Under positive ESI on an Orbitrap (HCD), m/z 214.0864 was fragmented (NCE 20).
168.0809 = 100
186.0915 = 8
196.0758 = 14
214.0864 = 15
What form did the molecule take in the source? [M+H]+. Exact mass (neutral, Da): 213.0790. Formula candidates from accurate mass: C13H11NO2 (+0.7 ppm), C8H14F3NS (-3.7 ppm), C7H17Cl2N3 (-3.9 ppm); 8 CHNOPSFCl formulas within 5 ppm. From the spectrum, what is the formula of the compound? C13H11NO2. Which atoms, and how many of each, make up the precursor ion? C13H12NO2+. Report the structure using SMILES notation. O=C(O)c1nc2ccccc2cc1C1CC1.
